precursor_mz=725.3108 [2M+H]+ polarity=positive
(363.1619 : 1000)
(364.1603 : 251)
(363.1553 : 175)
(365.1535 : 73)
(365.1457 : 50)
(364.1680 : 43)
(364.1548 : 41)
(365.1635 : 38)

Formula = C15H26N2O6S
Precursor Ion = C30H53N4O12S2+
Instrument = Bruker timsTOF Pro 2
Collision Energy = 20 eV
Ccs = 254.3
